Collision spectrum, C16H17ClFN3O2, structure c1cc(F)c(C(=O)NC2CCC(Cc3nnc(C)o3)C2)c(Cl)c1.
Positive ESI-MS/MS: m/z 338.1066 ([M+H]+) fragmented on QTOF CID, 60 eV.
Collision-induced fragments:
5-30%: 99.0560 [C4H7N2O+]	108.9844 [C6H2Cl+]. 30-100%: 128.9906 [C6H3ClF+]	156.9857 [C7H3ClFO+].
